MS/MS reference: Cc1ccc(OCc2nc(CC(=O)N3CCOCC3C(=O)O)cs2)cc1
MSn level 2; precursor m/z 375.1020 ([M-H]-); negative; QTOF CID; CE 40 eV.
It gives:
96.974	2	C4HOS-
107.049	46	C7H7O-
111.014	3	C5H5NS-
130.051	100	C5H8NO3-
136.994	15	C6H3NOS-
177.037	6
184.076	5
203.016	3
211.063	6
218.064	3	C12H12NOS-
229.020	5
244.042	3	C13H10NO2S-
CCS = 199.9
